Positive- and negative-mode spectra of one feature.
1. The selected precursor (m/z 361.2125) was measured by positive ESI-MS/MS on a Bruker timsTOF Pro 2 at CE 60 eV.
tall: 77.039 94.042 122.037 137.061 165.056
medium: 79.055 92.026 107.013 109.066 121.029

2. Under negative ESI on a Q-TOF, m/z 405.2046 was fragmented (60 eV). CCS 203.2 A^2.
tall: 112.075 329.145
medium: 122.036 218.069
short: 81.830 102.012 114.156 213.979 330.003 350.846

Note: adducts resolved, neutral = 360.2052 from 361.2125 as [M+H]+; 360.2064 from 405.2046 as [M+HCOO]-.
formula	C20H28N2O4
fragments	from the [M+HCOO]- precursor, 122.036 C7H6O2-; 112.075 C6H10NO-
smiles	COc1ccc(C(=O)N2CCC(NC(=O)C(C)C3CC3)CC2)cc1OC
